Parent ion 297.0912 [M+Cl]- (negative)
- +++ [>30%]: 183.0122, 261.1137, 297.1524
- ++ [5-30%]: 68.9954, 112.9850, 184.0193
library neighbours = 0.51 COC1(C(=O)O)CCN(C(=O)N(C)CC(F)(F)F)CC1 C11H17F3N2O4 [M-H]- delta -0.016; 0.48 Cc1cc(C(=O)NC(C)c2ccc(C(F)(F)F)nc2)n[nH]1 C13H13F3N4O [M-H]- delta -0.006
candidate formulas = C16H14N4 (-0.2 ppm), C13H23FS2 (-2.8 ppm), C15H18O4 (+4.9 ppm); 7 CHNOPSFCl formulas within 5 ppm
formula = C16H14N4
fragments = 261.1137 C16H13N4-
rdbe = 12
smiles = c1cncc(C2CC2Nc2ncnc3ccccc23)c1
instrument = Orbitrap ID-X
collision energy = NCE 20/45/60 merged
